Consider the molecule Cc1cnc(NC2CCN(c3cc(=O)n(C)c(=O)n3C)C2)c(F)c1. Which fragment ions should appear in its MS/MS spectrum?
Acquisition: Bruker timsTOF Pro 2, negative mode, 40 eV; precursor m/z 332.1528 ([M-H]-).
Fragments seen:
ions <- data.frame(mass_to_charge = c(125.0523, 154.0620, 170.0728, 178.0619, 194.0944, 198.1029, 275.1311, 332.1535),
  rel_int = c(67, 55, 66, 85, 74, 62, 39, 100),
  ion = c("C6H6FN2-", "C6H8N3O2-", NA, "C8H8N3O2-", "C9H12N3O2-", NA, NA, "C16H19FN5O2-"))
